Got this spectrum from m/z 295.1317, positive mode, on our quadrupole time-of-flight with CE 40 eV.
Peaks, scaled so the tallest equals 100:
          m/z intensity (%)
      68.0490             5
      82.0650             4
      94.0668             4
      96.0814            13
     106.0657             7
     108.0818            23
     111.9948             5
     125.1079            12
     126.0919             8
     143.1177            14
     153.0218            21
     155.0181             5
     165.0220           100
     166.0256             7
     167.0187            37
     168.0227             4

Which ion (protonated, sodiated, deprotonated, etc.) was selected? [M+H]+. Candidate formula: C14H19ClN4O. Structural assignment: NCC1(O)CCN(Cc2cnc3ccc(Cl)cn23)CC1.
